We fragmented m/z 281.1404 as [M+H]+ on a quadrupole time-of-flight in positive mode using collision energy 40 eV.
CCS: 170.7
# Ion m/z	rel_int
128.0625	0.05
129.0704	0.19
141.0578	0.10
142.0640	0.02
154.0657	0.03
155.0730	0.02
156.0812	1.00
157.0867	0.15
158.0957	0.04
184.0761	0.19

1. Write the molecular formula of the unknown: C16H16N4O
2. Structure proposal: Cc1ccc2cc(C(=O)Nc3cnn(C)c3)c(C)nc2c1
3. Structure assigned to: 2,7-dimethyl-N-(1-methyl-1H-pyrazol-4-yl)quinoline-3-carboxamide
